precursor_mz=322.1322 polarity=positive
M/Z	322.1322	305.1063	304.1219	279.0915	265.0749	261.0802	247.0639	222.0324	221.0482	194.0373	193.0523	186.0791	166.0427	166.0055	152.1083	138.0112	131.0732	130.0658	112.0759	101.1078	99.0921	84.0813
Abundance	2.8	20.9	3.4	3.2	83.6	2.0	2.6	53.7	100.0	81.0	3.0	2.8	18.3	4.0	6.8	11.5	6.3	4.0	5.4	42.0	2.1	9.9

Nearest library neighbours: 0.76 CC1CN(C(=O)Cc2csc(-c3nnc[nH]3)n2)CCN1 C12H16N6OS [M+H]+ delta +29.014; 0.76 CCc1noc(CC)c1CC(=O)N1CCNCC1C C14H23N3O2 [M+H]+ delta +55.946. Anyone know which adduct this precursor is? [M+H]+. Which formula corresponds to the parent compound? C16H20ClN3O2. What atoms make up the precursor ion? C16H21ClN3O2+. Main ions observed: 265.0749 C13H14ClN2O2+, 221.0482 C11H10ClN2O+, 194.0373 C10H9ClNO+. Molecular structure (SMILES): CC1CN(C(=O)C2CCN(c3cccc(Cl)c3)C2=O)CCN1. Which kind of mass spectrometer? Bruker timsTOF Pro 2. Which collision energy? 40 eV. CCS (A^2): 177.8.
